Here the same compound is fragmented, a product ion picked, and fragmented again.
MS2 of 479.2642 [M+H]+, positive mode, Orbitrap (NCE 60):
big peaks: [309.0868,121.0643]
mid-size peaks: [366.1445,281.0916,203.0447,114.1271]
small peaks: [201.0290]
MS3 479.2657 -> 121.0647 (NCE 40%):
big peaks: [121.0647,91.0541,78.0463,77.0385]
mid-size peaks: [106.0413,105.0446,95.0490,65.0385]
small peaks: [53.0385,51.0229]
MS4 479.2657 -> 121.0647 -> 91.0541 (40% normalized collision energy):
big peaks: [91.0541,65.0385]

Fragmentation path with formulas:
C27H35N4O4+ -(C19H26N4O3)-> C8H9O+ -(CH2O)-> C7H7+
FORMULA: C27H34N4O4
SMILES: CCC1CCCCN1CCCNC(=O)c1ccc2c(=O)n(Cc3ccc(OC)cc3)c(=O)[nH]c2c1
